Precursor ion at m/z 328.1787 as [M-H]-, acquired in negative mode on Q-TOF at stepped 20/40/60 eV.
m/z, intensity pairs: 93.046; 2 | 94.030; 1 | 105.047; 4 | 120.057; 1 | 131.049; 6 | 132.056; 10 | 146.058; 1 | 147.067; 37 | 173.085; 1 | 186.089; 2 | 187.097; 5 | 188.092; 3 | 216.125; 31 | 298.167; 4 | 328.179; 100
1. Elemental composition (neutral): C17H23N5O2
2. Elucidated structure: c1(C)cn2nc(NC3CCN(C(=O)C4CCCOC4)C3)ccc2n1
